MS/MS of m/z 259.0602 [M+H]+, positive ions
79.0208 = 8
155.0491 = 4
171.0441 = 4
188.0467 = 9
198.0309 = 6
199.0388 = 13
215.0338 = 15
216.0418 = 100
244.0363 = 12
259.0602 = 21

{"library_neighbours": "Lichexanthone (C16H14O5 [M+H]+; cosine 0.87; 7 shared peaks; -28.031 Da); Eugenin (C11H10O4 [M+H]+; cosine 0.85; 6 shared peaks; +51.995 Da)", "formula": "C14H10O5", "class": "Organoheterocyclic compounds / Benzopyrans", "smiles": "COc1cc(O)c2c(=O)c3cc(O)ccc3oc2c1", "name": "Gentisin", "main_family": "Gentianaceae", "instrument": "Orbitrap ID-X", "collision_energy": "60% (normalized)"}
